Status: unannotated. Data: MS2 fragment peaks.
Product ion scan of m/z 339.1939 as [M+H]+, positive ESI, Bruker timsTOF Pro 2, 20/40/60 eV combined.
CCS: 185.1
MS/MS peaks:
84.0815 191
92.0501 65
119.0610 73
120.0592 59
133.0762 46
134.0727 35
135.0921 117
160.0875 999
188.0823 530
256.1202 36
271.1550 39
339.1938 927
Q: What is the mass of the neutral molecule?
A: 338.1855
Q: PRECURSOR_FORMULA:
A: C18H23N6O+
Q: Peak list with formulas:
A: 188.0823 C10H10N3O+, 160.0875 C9H10N3+, 84.0815 C5H10N+
Q: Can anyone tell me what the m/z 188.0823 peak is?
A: C10H10N3O+
Q: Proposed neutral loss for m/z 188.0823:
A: C8H13N3
Q: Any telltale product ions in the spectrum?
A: 84.0815 = tetrahydropyridinium (piperidine type)
Q: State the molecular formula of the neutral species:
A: C18H22N6O
Q: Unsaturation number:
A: 11
Q: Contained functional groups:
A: amide, pyridine, piperidine, imidazole, pyrazole
Q: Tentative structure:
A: Cc1cc(C(=O)N2CCCCC2c2ncc[nH]2)c2c(C)nn(C)c2n1
Q: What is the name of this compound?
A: 2-(1H-imidazol-2-yl)-1-{1,3,6-trimethyl-1H-pyrazolo[3,4-b]pyridine-4-carbonyl}piperidine
